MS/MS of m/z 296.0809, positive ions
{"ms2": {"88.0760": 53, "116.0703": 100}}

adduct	[M+H]+
formula	C13H14ClN3O3
smiles	CC(C(=O)O)N(C)Cc1nc(-c2cccc(Cl)c2)no1
instrument	Bruker timsTOF Pro 2
collision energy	stepped 20/40/60 eV
ccs	172.8
